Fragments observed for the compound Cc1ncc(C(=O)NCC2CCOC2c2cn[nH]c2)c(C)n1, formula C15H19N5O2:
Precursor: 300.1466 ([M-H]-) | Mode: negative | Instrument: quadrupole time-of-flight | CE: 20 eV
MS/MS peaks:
137.0726 [100] = C7H9N2O-
150.0667 [25] = C7H8N3O-
150.0712 [15]
107.0610 [10] = C6H7N2-
300.1458 [9] = C15H18N5O2-
CCS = 174.5
